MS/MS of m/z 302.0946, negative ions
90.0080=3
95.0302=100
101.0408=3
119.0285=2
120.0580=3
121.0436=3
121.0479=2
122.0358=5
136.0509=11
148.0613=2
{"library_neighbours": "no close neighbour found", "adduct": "[M-H]-", "formula": "C15H14FN3O3", "groups": "lactone; amide; benzene ring; pyrazole; aryl fluoride", "smiles": "Cc1n[nH]c(C)c1NC(=O)C1Cc2ccc(F)cc2C(=O)O1", "name": "N-(3,5-dimethyl-1H-pyrazol-4-yl)-7-fluoro-1-oxo-3,4-dihydro-1H-2-benzopyran-3-carboxamide", "instrument": "Bruker timsTOF Pro 2", "collision_energy": "60 eV", "ccs": "171.6"}
